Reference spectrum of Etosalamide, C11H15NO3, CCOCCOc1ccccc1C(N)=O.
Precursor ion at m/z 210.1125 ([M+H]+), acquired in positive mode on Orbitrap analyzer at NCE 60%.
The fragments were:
45.0335 [1.000](C2H5O+) 47.0127 [0.794] 65.0385 [0.391](C5H5+) 91.0541 [0.549](C7H7+)
93.0334 [0.108](C6H5O+) 93.0698 [0.062](C7H9+) 95.0490 [0.098](C6H7O+) 103.0542 [0.100](C8H7+)
111.0440 [0.122] 121.0284 [0.942](C7H5O2+) 121.0648 [0.062](C8H9O+) 131.0492 [0.079](C9H7O+)
